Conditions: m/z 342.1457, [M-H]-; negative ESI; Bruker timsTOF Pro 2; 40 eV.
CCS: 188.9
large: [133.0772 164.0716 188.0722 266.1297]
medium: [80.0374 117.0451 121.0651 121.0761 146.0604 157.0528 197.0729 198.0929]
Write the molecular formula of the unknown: C18H21N3O4
Resolved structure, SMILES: COCc1cccc(C(=O)N2CCCCC2c2[nH]ncc2C(=O)O)c1
Which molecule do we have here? 5-{1-[3-(methoxymethyl)benzoyl]piperidin-2-yl}-1H-pyrazole-4-carboxylic acid
